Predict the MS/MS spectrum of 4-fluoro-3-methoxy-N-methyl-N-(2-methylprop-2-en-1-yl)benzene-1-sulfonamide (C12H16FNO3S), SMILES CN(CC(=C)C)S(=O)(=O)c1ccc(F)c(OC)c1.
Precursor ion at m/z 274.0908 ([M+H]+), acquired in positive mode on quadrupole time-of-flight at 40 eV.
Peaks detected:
#1 77.0392|64
#2 84.0811|12 <C5H10N+>
#3 95.0298|59 <C6H4F+>
#4 97.0447|15 <C6H6F+>
#5 109.0448|36 <C7H6F+>
#6 110.0165|32 <C6H3FO+>
#7 119.0492|10
#8 123.0617|14
#9 125.0404|100 <C7H6FO+>
#10 139.0569|88
#11 147.0614|14
#12 149.0401|19
#13 149.0777|18
#14 151.0571|33
#15 164.0637|11
#16 165.0721|61
CCS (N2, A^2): 155.4
